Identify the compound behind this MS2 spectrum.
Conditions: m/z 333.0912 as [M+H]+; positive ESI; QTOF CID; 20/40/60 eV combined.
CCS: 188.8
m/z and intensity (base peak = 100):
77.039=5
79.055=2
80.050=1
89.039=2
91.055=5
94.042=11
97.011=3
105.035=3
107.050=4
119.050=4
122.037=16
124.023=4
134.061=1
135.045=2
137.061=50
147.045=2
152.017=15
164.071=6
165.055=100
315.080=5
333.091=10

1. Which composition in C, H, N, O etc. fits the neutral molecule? C16H16N2O4S
2. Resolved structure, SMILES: COc1cc(CNC(=O)c2csc(C3CC3)n2)ccc1C(=O)O
